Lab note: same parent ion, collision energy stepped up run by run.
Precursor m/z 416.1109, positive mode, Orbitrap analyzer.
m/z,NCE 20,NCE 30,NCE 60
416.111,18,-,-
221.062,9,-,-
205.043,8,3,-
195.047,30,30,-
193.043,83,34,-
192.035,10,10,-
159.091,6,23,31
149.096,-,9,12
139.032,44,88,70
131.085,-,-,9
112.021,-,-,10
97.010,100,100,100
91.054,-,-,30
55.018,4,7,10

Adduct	[M+H]+
Fragments	195.047 C10H11O2S+, 193.043 C9H9N2OS+, 192.035 C9H8N2OS+, 139.032 C6H7N2S+, 112.021 C5H6NS+, 97.010 C5H5S+, 91.054 C7H7+
Formula	C20H21N3O3S2
Smiles	O=S(=O)(c1ccc2c(c1)CCCC2)N1CC(c2nc(Cc3cccs3)no2)C1
